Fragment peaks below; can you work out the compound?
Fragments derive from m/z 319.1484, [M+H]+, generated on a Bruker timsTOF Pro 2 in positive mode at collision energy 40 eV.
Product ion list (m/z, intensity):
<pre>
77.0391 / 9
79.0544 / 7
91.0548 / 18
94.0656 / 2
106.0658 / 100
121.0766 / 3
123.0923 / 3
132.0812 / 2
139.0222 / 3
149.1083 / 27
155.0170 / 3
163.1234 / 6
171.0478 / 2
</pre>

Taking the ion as [M+H]+, the neutral mass is 319.1484 - 1.0073 = 318.1411 Da.
formula_candidates=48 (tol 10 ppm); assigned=C17H22N2O2S; error=+2.9 ppm; rdbe=8
Fragment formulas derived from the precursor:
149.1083 C9H13N2+, loss of C8H10O2S
106.0658 C7H8N+, loss of C10H15NO2S
91.0548 C7H7+, loss of C10H16N2O2S
79.0544 C6H7+, loss of C11H16N2O2S
77.0391 C6H5+, loss of C11H18N2O2S; phenyl
For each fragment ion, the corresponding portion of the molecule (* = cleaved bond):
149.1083 *C(C)NCc1ccc(C)cn1
106.0658 *Cc1ccc(C)cn1
91.0548 *c1ccc(C)cc1
79.0544 *c1ccc(*)cc1
Answer: C17H22N2O2S, Cc1ccc(S(=O)(=O)CC(C)NCc2ccc(C)cn2)cc1
